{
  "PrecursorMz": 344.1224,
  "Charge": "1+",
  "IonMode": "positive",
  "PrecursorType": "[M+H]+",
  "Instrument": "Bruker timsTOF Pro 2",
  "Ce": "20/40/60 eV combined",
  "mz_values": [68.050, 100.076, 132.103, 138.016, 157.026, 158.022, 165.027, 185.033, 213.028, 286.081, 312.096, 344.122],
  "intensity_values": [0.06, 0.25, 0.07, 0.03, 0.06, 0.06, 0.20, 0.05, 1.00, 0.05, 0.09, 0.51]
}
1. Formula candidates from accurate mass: C15H16F3N3O3 (+2.2 ppm), C12H20ClF6NO (+4.0 ppm), C9H17F3N7O2P (+5.2 ppm), C15H22ClN3O2S (+8.7 ppm); 71 CHNOPSFCl formulas within 10 ppm
2. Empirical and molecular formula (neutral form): C15H16F3N3O3
3. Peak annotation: 312.096 C14H13F3N3O2+; 213.028 C9H4F3N2O+; 132.103 C6H14NO2+; 100.076 C5H10NO+; 68.050 C4H6N+
4. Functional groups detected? amide, methoxy, benzene ring, pyrrolidine, pyrazole, trifluoromethyl
5. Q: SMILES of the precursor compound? COC1CN(C(=O)c2n[nH]c3ccc(C(F)(F)F)cc23)CC1OC
